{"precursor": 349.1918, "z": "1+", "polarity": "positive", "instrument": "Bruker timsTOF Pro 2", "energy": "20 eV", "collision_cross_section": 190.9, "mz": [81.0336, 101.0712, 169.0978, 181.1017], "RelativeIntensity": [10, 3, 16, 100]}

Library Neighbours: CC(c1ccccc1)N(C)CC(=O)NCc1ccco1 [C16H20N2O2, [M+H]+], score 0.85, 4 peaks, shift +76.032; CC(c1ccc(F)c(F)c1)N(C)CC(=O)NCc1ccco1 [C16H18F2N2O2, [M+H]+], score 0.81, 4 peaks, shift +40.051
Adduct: [M+H]+
Formula: C22H24N2O2
Fragments: 181.1017 C14H13+, 169.0978 C8H13N2O2+, 101.0712 C4H9N2O+, 81.0336 C5H5O+
Smiles: CC(NCC(=O)N(C)Cc1ccco1)c1ccc(-c2ccccc2)cc1
Name: 2-[(1-{[1,1'-biphenyl]-4-yl}ethyl)amino]-N-[(furan-2-yl)methyl]-N-methylacetamide
